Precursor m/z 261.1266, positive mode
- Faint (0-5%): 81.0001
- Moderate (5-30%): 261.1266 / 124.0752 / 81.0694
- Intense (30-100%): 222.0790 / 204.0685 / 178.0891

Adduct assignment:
[M+H]+
Neutral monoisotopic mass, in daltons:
260.1195
Composition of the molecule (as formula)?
C11H20N2O3S
Interpreted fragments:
204.0685 C8H14NO3S+, 178.0891 C7H16NO2S+, 124.0752 C7H10NO+, 81.0694 C6H9+, 81.0001 CH5O2S+
Proposed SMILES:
CS(=O)(=O)CC1CCCN(C(=O)NC2CC2)C1
Which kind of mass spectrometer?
Orbitrap ID-X
Collision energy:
NCE 20
